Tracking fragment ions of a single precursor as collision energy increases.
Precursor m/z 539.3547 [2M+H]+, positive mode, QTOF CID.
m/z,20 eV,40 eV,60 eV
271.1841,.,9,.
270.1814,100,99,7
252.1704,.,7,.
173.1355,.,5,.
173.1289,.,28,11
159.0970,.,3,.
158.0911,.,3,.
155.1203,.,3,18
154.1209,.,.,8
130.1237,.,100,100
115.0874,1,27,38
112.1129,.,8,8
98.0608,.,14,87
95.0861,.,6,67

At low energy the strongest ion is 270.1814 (C13H24N3O3+), but at high energy 130.1237 (C7H16NO+) outgrows it.
{"formula": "C13H23N3O3", "name": "1-[(5,5-dimethyloxolan-2-yl)methyl]-3-[(3S)-1-methyl-5-oxopyrrolidin-3-yl]urea", "smiles": "CN1CC(NC(=O)NCC2CCC(C)(C)O2)CC1=O"}
